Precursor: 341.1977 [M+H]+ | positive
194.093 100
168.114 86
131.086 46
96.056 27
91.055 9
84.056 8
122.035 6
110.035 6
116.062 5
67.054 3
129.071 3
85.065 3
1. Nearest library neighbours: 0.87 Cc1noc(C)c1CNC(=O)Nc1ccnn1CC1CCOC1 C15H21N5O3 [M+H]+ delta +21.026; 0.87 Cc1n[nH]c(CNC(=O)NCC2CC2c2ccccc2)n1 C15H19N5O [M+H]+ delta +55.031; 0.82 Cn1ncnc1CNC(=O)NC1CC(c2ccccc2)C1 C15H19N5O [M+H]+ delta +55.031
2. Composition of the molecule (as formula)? C19H24N4O2
3. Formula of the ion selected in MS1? C19H25N4O2+
4. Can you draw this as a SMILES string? O=C(NCc1ccc(C2CC2)cc1)Nc1ccnn1CC1CCOC1
5. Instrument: Bruker timsTOF Pro 2
6. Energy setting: 40 eV
7. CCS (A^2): 184.4
